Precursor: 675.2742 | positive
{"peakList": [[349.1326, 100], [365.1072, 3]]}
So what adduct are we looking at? [2M+Na]+
Suggest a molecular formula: C19H19FN2O2
Note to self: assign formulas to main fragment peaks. 349.1326 C19H19FN2NaO2+
Instrument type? Bruker timsTOF Pro 2
Collision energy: 20 eV
Collision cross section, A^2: 244.4
